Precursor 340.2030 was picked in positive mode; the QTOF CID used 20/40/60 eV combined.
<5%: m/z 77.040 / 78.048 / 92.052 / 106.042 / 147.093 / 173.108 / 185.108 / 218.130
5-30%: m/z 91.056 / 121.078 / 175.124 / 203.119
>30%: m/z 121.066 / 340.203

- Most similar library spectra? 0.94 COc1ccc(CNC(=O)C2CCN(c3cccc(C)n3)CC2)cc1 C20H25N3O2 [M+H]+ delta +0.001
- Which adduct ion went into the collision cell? [M+H]+
- Neutral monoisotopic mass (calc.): 339.1947
- What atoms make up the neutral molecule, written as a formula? C20H25N3O2
- What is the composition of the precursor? C20H26N3O2+
- Peak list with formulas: 203.119 C12H15N2O+, 175.124 C11H15N2+, 121.078 C7H9N2+, 121.066 C8H9O+, 91.056 C7H7+
- Propose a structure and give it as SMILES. COc1ccc(CNC(=O)C2CCN(c3cc(C)ccn3)CC2)cc1
